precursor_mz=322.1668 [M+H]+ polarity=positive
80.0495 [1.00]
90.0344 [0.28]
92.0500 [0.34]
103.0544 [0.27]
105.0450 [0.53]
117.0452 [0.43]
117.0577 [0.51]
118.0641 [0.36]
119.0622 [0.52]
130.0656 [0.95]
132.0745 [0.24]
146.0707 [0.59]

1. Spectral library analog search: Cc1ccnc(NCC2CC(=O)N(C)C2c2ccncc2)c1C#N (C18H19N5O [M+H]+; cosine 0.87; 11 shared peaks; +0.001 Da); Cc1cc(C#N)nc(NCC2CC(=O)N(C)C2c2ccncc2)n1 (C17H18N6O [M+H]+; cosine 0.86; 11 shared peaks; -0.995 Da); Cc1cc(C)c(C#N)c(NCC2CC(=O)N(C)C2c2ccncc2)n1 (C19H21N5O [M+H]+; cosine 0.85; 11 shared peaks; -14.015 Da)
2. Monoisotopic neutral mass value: 321.1590
3. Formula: C18H19N5O
4. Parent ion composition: C18H20N5O+
5. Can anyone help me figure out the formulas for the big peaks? 146.0707 C8H8N3+; 130.0656 C9H8N+; 80.0495 C5H6N+
6. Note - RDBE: 12
7. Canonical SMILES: Cc1ccc(C#N)c(NCC2CC(=O)N(C)C2c2ccncc2)n1
8. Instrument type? Bruker timsTOF Pro 2
9. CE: 60 eV
10. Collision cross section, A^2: 181.1
